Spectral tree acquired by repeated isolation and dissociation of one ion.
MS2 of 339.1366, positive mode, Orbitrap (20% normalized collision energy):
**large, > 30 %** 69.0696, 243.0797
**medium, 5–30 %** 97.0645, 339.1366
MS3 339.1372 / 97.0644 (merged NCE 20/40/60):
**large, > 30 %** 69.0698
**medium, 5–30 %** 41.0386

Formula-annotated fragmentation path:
C16H23N2O4S+, minus C10H14N2O3S gives C6H9O+
- Anyone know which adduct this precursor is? [M+H]+
- Candidate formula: C16H22N2O4S
- Structure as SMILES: COc1ccc(N2CCCS2(=O)=O)cc1NC(=O)C1CCCC1
